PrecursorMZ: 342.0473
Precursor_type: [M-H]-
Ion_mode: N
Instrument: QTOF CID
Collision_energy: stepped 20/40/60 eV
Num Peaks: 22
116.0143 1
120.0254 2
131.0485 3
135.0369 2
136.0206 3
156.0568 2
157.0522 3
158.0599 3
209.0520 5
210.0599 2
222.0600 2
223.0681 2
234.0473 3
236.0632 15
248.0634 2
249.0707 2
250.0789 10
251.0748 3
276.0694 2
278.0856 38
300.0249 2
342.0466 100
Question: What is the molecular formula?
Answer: C15H10FN5O2S
Question: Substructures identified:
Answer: aniline nitrogen; nitrile; sulfonamide; benzene ring; aryl fluoride
Question: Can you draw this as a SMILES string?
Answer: N#Cc1c(F)cccc1S(=O)(=O)Nc1cccc(-c2nnc[nH]2)c1
